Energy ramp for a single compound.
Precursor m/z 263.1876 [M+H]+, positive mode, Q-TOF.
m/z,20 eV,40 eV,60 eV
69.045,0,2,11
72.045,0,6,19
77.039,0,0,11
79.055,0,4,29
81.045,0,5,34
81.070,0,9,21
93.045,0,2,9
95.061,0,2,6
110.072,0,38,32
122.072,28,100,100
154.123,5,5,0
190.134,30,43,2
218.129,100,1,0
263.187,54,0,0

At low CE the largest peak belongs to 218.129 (C12H16N3O+); by high CE, 122.072 (C6H8N3+) is largest.
Q: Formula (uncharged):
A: C14H22N4O
Q: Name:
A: N,N-dimethyl-1-{[(2-methylpyrimidin-4-yl)amino]methyl}cyclopentane-1-carboxamide
Q: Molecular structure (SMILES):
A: C(Nc1ccnc(C)n1)C1(C(=O)N(C)C)CCCC1
